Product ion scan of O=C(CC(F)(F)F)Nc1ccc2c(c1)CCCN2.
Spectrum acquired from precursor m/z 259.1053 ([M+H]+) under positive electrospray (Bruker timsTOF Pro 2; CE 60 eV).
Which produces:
```
- 121.0764 100
- 94.0653 71
- 111.0056 60
- 83.0105 42
- 77.0387 41
- 90.9990 32
- 93.0574 27
- 82.0526 18
```
CCS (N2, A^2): 162.3
